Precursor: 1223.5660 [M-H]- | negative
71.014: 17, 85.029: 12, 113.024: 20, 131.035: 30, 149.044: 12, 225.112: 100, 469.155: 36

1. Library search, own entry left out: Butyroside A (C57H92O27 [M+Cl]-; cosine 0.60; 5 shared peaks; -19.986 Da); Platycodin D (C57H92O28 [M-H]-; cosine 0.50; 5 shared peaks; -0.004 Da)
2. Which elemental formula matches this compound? C57H92O28
3. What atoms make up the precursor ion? C57H91O28-
4. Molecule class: Lipids and lipid-like molecules > Prenol lipids > Terpene glycosides
5. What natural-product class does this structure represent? Terpenoids / Triterpenoids
6. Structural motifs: ester; alcohol; glycoside
7. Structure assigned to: Butyroside B
8. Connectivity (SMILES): CC1OC(OC2C(OC(=O)C34CCC(C)(C)CC3C3=CCC5C6(C)CC(O)C(OC7OC(CO)C(O)C(O)C7O)C(C)(CO)C6C(O)CC5(C)C3(C)CC4O)OCC(O)C2O)C(O)C(O)C1OC1OCC(O)C(OC2OCC(O)(CO)C2O)C1O
9. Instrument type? Orbitrap ID-X
10. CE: stepped or merged NCE 20/30/60
